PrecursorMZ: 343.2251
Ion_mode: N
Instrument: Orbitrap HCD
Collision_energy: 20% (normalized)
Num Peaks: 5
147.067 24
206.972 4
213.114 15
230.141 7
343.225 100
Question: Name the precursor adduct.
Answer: [M-H]-
Question: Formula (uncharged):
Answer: C18H28N6O
Question: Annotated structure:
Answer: CCN(CC)CC(=O)NCC1CC(Nc2ncnc3cc(C)[nH]c23)C1
